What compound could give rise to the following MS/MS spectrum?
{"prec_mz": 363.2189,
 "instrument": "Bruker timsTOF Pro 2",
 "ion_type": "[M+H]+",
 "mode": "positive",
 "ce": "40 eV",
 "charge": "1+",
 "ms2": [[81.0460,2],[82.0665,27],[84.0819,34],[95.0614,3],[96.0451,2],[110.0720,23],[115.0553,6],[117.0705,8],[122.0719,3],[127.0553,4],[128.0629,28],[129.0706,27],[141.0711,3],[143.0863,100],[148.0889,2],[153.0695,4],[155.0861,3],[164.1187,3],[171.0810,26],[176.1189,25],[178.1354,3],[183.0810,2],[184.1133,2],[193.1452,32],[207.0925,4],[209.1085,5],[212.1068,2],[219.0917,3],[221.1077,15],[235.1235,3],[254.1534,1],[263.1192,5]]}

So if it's [M+H]+, the molecule itself is 363.2189 - 1.0073 = 362.2116 Da.
Within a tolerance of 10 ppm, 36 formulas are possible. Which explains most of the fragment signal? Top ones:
C19H27FN4O2 -0.5 ppm, 85%
C9H25F3N10O2 +0.6 ppm, 65%
C22H26N4O +2.7 ppm, 92%
C19H30N4OS -6.7 ppm, 84%
C15H23FN10 +6.9 ppm, 87%
C15H23FN10 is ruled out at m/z 96.0451, a fragment that C22H26N4O explains as C5H6NO+.
The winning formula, C22H26N4O, shows a +2.7 ppm deviation and RDBE 12.
Annotated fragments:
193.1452 C10H17N4+, loss of C12H10O
176.1189 C10H14N3+, loss of C12H13NO
171.0810 C12H11O+, loss of C10H16N4
143.0863 C11H11+, loss of C11H16N4O
129.0706 C10H9+, loss of C12H18N4O
128.0629 C10H8+, loss of C12H19N4O
110.0720 C5H8N3+, loss of C17H19NO
84.0819 C5H10N+, loss of C17H17N3O; tetrahydropyridinium (piperidine type)
82.0665 C5H8N+, loss of C17H19N3O
Verdict: O=C(C1CC12CCc1ccccc12)N1CCC(n2ncc3c2CNC3)CC1 (formula C22H26N4O).
Any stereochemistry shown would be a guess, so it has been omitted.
